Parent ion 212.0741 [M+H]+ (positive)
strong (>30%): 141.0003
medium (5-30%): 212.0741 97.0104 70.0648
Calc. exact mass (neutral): 211.0667
Candidate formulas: C10H13NO2S (+0.6 ppm), C8H7F2N5 (-0.6 ppm), C5H14ClN5S (+4.6 ppm); 4 CHNOPSFCl formulas within 5 ppm
Top-ranked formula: C10H13NO2S
Give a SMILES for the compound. O=C(O)c1ccc(CN2CCCC2)s1
Compound: 5-(pyrrolidin-1-ylmethyl)thiophene-2-carboxylic acid
Instrument: Orbitrap ID-X
Which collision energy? NCE 20%
